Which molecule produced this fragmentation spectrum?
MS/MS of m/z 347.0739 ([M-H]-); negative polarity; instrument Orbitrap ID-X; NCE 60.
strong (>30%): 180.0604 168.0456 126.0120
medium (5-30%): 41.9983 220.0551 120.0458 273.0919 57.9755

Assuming [M-H]-, subtracting the adduct gives 347.0739 + 1.0073 = 348.0812 Da for the neutral.
Taking C16H17ClN4OS from the 55 candidates at 5 ppm (0.0 ppm error, RDBE 10).
Breaking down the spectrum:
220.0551 C10H10N3OS-, loss of C6H6ClN
180.0604 C8H10N3S-, loss of C8H6ClNO
126.0120 C6H5ClN-, loss of C10H11N3OS
120.0458 C7H6NO-, loss of C9H10ClN3S
57.9755 CNS-, loss of C15H16ClN3O
41.9983 CNO-, loss of C15H16ClN3S; cyanate
Pretty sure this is N~1~-(4-CHLOROPHENYL)-2-{[6-(1-PYRROLIDINYL)-3-PYRIDAZINYL]SULFANYL}ACETAMIDE, C16H17ClN4OS, SMILES O=C(CSc1ccc(N2CCCC2)nn1)Nc1ccc(Cl)cc1.
